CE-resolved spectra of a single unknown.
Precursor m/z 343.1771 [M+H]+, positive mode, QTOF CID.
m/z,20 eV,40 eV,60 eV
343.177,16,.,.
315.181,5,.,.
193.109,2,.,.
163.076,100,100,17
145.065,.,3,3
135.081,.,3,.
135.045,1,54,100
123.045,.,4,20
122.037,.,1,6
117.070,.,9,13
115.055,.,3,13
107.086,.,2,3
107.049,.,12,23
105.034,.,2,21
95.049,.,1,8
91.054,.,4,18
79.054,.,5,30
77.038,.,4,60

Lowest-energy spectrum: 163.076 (C10H11O2+) on top. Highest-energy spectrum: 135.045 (C8H7O2+) on top.
{"fragments": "163.076 C10H11O2+, 135.045 C8H7O2+, 123.045 C7H7O2+, 117.070 C9H9+, 115.055 C9H7+, 107.049 C7H7O+, 105.034 C7H5O+, 91.054 C7H7+", "formula": "C18H22N4O3", "smiles": "Cn1cc(N2CCN(Cc3cccc4c3OCCCO4)CC2=O)cn1", "name": "4-[(3,4-dihydro-2H-1,5-benzodioxepin-6-yl)methyl]-1-(1-methyl-1H-pyrazol-4-yl)piperazin-2-one"}
